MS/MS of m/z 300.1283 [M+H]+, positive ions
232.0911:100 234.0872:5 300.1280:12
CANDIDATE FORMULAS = C15H17N5S (+1.9 ppm), C13H24Cl2FNO (-2.9 ppm), C7H16ClF2N9 (+8.4 ppm); 30 CHNOPSFCl formulas within 10 ppm
FORMULA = C15H17N5S
SMILES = CCc1ccc(-c2nnc(SCCn3ccnc3)[nH]2)cc1
INSTRUMENT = Bruker timsTOF Pro 2
COLLISION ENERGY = 20 eV
CCS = 176.5
